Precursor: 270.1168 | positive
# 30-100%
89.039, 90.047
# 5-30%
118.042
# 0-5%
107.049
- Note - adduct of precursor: [M+H]+
- Which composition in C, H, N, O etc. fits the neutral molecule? C13H19NO3S
- Exercise: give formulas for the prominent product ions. 118.042 C8H6O+; 90.047 C7H6+; 89.039 C7H5+
- Report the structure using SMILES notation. CCN(CC)C(=O)c1ccc(CS(C)(=O)=O)cc1
- Which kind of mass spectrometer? Bruker timsTOF Pro 2
- Energy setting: 60 eV
